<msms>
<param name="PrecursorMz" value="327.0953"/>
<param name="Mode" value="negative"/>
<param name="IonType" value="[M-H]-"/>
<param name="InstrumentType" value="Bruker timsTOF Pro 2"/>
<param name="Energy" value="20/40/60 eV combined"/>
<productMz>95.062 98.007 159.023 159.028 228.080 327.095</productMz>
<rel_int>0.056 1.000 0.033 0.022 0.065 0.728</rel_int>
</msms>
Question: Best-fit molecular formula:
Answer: C13H20N4O2S2
Question: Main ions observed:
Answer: 228.080 C9H14N3O2S-; 159.023 C5H7N2O2S-; 98.007 C4H4NS-; 95.062 C5H7N2-
Question: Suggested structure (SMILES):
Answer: CCn1cc(S(=O)(=O)NC(C)(CC)c2nc(C)cs2)cn1
